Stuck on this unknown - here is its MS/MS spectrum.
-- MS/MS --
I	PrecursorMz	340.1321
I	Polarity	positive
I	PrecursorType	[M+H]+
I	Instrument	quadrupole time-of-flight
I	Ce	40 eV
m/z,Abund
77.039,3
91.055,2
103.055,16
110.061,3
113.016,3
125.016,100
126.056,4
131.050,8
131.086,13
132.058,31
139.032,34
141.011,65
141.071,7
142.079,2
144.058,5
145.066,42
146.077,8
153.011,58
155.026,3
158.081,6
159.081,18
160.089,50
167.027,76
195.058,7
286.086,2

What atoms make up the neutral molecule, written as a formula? C17H22ClNO4
Predicted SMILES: O=C(O)C1(O)CCN(Cc2cc(Cl)ccc2OCC2CC2)CC1
Name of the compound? 1-{[5-chloro-2-(cyclopropylmethoxy)phenyl]methyl}-4-hydroxypiperidine-4-carboxylic acid
